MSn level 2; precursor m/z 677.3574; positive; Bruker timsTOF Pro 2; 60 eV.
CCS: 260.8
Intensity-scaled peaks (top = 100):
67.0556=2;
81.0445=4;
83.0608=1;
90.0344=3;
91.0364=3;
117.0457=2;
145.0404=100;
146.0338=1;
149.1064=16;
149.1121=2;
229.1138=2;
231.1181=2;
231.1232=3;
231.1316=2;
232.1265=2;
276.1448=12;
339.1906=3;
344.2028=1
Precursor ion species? [2M+H]+. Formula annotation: C19H22N4O2. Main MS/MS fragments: 149.1064 C9H13N2+; 145.0404 C8H5N2O+; 90.0344 C6H4N+; 81.0445 C4H5N2+. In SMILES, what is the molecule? O=C(CC1C=CCC1)N1CCN(C(=O)c2ccc3[nH]cnc3c2)CC1.
